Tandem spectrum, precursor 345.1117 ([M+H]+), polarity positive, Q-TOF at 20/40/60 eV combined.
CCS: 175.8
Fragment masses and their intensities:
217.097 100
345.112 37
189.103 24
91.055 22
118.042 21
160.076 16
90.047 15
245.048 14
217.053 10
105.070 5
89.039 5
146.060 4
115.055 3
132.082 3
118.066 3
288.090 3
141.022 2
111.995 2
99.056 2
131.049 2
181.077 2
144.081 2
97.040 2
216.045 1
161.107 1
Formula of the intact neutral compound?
C17H17ClN4O2
Identity:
4-(4-{[(3-chloropyridin-2-yl)amino]methyl}benzoyl)piperazin-2-one
Deduced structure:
O=C1CN(C(=O)c2ccc(CNc3ncccc3Cl)cc2)CCN1
